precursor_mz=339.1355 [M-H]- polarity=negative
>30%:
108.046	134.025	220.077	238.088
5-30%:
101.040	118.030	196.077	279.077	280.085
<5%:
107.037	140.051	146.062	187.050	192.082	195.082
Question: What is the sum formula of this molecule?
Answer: C19H20N2O4
Question: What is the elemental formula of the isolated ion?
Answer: C19H19N2O4-
Question: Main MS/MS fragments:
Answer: 280.085 C16H12N2O3-, 238.088 C15H12NO2-, 220.077 C15H10NO-, 196.077 C13H10NO-, 134.025 C7H4NO2-, 118.030 C7H4NO-, 108.046 C6H6NO-, 101.040 C8H5-
Question: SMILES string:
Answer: O=C(Nc1ccccc1O)C(Cc1ccccc1)N1CCCOC1=O
Question: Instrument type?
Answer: Bruker timsTOF Pro 2
Question: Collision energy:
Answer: 40 eV
Question: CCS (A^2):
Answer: 179.5
